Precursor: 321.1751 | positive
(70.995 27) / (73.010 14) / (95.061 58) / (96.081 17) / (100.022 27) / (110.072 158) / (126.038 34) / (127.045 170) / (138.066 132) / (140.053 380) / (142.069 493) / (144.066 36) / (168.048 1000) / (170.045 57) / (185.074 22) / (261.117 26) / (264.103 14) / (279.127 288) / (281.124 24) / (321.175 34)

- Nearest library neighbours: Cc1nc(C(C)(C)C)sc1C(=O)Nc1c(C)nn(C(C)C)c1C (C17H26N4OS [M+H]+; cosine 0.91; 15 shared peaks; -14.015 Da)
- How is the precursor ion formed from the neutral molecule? [M+H]+
- Candidate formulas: C16H24N4OS (+2.3 ppm), C13H22F6N2 (-2.8 ppm), C15H29ClN2OS (-3.4 ppm), C20H26ClF (-9.0 ppm); 27 CHNOPSFCl formulas within 10 ppm
- Which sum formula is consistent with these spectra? C16H24N4OS
- Major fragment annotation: 279.127 C13H19N4OS+; 168.048 C8H10NOS+; 142.069 C7H12NS+; 140.053 C7H10NS+; 127.045 C6H9NS+
- Which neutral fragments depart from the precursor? C3H6 (propene) to 279.127
- Can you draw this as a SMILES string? Cc1nc(C(C)C)sc1C(=O)Nc1c(C)nn(C(C)C)c1C
- MS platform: Bruker timsTOF Pro 2
- Which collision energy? 40 eV
- Collision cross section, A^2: 188.8
